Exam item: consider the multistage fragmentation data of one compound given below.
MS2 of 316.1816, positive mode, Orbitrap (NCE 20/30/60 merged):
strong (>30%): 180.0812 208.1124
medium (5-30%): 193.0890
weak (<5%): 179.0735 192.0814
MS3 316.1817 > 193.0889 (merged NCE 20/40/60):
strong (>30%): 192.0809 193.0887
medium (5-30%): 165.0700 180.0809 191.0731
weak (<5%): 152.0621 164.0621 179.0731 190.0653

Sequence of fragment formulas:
C21H22N3+ -(C7H11N2)-> C14H11N+
{"adduct": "[M+H]+", "formula": "C21H21N3", "smiles": "CCn1c2ccccc2c2cc(CNCc3ccccn3)ccc21", "name": "cmp-5"}
